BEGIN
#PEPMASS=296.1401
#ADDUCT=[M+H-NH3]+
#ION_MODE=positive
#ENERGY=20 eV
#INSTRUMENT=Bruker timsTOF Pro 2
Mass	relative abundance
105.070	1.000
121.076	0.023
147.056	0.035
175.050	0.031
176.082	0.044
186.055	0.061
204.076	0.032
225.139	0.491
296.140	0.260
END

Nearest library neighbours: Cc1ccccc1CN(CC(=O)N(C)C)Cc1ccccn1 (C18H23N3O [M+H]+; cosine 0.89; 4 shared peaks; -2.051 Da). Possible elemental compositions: C17H20N4O2 (+2.4 ppm), C14H24ClF3N2 (+4.4 ppm), C10H25FN6S2 (+8.8 ppm); 32 CHNOPSFCl formulas within 10 ppm. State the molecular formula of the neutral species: C17H20N4O2. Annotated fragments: 225.139 C15H17N2+, 186.055 C11H8NO2+, 176.082 C9H10N3O+, 147.056 C8H7N2O+, 105.070 C8H9+. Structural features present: amide, imide, tertiary amine, urea, benzene ring, pyridine. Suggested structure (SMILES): Cc1cccc(CN(CC(=O)NC(N)=O)Cc2ccccn2)c1.
